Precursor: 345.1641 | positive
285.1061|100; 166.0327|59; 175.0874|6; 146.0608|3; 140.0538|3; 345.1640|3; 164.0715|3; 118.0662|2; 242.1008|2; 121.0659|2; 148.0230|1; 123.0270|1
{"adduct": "[M+H]+", "candidate_formulas": "C27H20 (+0.9 ppm), C19H24N2O2S (+2.8 ppm), C12H21FN8OS (+7.3 ppm); 64 CHNOPSFCl formulas within 10 ppm", "formula": "C19H24N2O2S", "precursor_ion": "C19H25N2O2S+", "fragments": "285.1061 C16H17N2OS+, 175.0874 C10H11N2O+, 166.0327 C8H8NOS+, 146.0608 C9H8NO+, 140.0538 C7H10NS+", "rdbe": "9", "smiles": "CC(C)OCc1ccccc1CNC(=O)N1CCc2sccc2C1", "name": "N-({2-[(propan-2-yloxy)methyl]phenyl}methyl)-4H,5H,6H,7H-thieno[3,2-c]pyridine-5-carboxamide", "instrument": "Bruker timsTOF Pro 2", "collision_energy": "20 eV", "ccs": "183.3"}
